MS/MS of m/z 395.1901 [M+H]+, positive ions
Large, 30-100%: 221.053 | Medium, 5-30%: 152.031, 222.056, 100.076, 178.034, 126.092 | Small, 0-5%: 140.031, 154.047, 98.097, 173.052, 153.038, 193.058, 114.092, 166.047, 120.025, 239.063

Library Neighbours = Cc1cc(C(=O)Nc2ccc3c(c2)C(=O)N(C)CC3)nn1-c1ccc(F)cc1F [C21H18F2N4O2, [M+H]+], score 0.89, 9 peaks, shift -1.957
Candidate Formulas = C14H22N10O4 (+0.7 ppm), C17H29F2N2O4P (-1.2 ppm), C19H24F2N4O3 (+3.0 ppm), C15H23FN10S (+4.1 ppm), C18H32Cl2N2O3 (+9.7 ppm); 94 CHNOPSFCl formulas within 10 ppm
Formula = C19H24F2N4O3
Fragments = 221.053 C11H7F2N2O+, 178.034 C9H4F2N2+, 126.092 C7H12NO+, 100.076 C5H10NO+
Smiles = OC(CN1CCOCC1)CN(C)C(=O)c1cc(C)n(-c2c(F)cccc2F)n1
Instrument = Bruker timsTOF Pro 2
Collision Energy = 60 eV
Ccs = 190.7
